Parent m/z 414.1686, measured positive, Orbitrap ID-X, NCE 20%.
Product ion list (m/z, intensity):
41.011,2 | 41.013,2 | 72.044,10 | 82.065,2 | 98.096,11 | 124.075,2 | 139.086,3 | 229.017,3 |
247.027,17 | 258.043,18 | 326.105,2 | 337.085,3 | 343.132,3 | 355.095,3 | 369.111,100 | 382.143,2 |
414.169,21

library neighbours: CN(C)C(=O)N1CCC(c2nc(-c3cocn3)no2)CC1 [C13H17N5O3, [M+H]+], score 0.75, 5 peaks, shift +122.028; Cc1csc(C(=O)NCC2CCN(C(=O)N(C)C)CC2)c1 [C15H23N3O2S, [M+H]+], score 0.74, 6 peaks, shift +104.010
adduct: [M+H]+
formula: C18H27N3O6S
fragments: 369.111 C16H21N2O6S+, 258.043 C10H12NO5S+, 229.017 C9H9O5S+, 139.086 C7H11N2O+, 98.096 C6H12N+, 72.044 C3H6NO+
groups: ester; methoxy; sulfonamide; urea; benzene ring; piperidine
smiles: COC(=O)c1ccc(OC)c(S(=O)(=O)NCC2CCN(C(=O)N(C)C)CC2)c1
